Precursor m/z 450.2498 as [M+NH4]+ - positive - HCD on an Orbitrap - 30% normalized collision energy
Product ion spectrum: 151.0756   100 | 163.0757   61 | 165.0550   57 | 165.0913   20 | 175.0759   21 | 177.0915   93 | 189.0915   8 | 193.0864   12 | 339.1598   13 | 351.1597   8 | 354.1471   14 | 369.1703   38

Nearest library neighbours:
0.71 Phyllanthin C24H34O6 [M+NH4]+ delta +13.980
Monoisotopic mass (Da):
432.2148
Anyone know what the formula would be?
C24H32O7
In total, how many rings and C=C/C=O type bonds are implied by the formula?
9
Assign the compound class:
Dibenzylbutane lignans
Compound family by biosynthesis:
Shikimates and Phenylpropanoids; Lignans; Dibenzylbutane lignans
Putative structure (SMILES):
COCC(Cc1ccc(OC)c(OC)c1)C(COC)Cc1cc(OC)c2c(c1)OCO2
Best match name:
Niranthin
What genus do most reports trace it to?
Phyllanthus
